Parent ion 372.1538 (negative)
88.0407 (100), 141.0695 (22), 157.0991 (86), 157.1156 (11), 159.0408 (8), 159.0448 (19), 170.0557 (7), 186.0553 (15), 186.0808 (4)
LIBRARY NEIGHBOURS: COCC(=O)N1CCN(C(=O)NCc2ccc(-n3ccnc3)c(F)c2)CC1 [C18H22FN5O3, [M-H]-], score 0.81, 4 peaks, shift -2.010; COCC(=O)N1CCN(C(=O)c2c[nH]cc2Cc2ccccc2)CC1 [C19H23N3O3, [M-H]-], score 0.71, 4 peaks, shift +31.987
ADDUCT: [M-H]-
FORMULA: C17H22F3N3O3
PRECURSOR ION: C17H21F3N3O3-
SMILES: COCC(=O)N1CCN(C(=O)NCc2ccc(C(F)(F)F)cc2C)CC1
INSTRUMENT: Bruker timsTOF Pro 2
COLLISION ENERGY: 40 eV
CCS: 191.4
